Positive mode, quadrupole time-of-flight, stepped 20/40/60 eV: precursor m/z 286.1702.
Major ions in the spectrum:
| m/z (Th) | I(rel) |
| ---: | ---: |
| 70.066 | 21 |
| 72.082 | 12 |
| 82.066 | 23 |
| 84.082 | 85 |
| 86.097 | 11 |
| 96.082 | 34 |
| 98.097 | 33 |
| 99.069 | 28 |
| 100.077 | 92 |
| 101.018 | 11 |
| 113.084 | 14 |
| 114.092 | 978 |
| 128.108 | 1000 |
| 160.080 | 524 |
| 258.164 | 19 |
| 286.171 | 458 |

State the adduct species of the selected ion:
[M+H]+
Monoisotopic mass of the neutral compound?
285.1623
Annotate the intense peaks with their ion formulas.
160.080 C7H14NOS+, 128.108 C7H14NO+, 114.092 C6H12NO+, 100.077 C5H10NO+, 84.082 C5H10N+
Can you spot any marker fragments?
100.077 = methylene-morpholinium
MolecularFormula:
C12H23N5OS
What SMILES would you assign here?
CC(C)Cn1nnnc1SCCN1CCOC(C)C1
